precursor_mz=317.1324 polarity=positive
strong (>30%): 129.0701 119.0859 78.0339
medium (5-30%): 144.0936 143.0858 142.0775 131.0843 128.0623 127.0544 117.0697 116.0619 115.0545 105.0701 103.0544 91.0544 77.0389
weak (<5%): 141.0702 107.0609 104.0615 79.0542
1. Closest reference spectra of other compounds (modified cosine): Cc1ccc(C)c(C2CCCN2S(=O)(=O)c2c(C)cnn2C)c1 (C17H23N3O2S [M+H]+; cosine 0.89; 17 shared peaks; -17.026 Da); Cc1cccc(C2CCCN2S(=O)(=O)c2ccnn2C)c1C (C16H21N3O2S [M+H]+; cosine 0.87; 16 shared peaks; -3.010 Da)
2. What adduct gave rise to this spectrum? [M+H]+
3. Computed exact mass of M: 316.1245
4. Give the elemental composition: C17H20N2O2S
5. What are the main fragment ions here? 129.0701 C10H9+, 119.0859 C9H11+, 78.0339 C5H4N+
6. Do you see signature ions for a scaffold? 91.0544 = benzyl/tropylium
7. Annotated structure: Cc1ccc(C2CCN(S(=O)(=O)c3ccccn3)C2)c(C)c1
8. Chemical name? 2-{[3-(2,4-dimethylphenyl)pyrrolidin-1-yl]sulfonyl}pyridine
9. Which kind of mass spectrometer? Bruker timsTOF Pro 2
10. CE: 60 eV
11. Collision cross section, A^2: 167.8
